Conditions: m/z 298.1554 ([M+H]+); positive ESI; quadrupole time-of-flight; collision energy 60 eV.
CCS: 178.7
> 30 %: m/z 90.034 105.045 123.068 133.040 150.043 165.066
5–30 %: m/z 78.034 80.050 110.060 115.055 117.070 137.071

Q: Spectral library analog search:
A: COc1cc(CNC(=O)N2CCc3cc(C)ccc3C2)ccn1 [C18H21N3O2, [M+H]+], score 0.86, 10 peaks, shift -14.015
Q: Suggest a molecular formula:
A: C17H19N3O2
Q: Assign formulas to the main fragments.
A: 165.066 C8H9N2O2+; 133.040 C7H5N2O+; 123.068 C7H9NO+
Q: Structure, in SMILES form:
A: COc1cc(CNC(=O)NC2Cc3ccccc3C2)ccn1
Q: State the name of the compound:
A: 3-(2,3-dihydro-1H-inden-2-yl)-1-[(2-methoxypyridin-4-yl)methyl]urea
